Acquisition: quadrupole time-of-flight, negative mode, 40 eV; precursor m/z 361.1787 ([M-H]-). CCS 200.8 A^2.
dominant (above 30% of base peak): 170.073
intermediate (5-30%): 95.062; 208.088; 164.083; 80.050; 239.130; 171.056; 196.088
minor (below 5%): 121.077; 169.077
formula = C20H22N6O
rdbe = 13
smiles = c1(-c2ccccc2)nccc(N2CCN(C(=O)c3n[nH]c(C)c3C)CC2)n1
